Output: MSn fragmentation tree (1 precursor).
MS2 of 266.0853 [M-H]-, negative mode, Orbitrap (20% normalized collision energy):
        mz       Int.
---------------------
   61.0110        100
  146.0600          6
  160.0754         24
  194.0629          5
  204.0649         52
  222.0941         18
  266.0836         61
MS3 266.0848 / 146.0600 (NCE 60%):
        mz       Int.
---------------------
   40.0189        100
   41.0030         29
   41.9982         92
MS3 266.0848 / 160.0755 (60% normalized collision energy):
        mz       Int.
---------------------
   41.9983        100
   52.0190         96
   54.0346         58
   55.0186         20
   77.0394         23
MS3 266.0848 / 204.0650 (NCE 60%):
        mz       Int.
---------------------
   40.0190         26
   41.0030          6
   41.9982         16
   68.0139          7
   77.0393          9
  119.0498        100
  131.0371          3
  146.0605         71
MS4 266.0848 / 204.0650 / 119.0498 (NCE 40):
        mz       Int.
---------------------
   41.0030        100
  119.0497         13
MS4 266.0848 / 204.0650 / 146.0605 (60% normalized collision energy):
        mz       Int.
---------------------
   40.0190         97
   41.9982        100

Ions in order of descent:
C13H16NO3S-, minus C4H8O2S gives C9H8NO-
1. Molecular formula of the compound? C13H17NO3S
2. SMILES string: CCSCCC(NC(=O)c1ccccc1)C(=O)O
